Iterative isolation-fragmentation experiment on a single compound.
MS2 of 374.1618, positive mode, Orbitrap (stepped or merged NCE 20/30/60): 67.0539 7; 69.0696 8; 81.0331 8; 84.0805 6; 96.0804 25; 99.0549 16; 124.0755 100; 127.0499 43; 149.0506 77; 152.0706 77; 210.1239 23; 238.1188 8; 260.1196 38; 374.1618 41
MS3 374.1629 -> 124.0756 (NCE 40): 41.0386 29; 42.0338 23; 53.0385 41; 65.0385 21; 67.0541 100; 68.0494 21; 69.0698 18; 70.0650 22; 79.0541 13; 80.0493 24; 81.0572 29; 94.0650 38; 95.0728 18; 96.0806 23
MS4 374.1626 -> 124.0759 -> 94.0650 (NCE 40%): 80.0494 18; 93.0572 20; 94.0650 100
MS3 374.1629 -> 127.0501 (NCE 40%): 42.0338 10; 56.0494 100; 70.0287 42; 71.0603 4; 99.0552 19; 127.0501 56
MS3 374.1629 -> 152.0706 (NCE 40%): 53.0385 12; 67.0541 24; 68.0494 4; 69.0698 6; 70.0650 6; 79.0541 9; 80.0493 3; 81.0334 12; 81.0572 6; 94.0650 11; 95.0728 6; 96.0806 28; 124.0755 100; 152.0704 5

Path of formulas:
C18H21FN5O3+ -(C11H11FN4O2)-> C7H10NO+ -(CH2O)-> C6H8N+
C18H21FN5O3+ -(C13H14FN3O)-> C5H7N2O2+
C18H21FN5O3+ -(C10H11FN4O)-> C8H10NO2+
Adduct: [M+H]+
Formula: C18H20FN5O3
Smiles: O=C(CN1CCCC(c2nc(-c3ccc(F)cc3)no2)C1)N1CCNC1=O
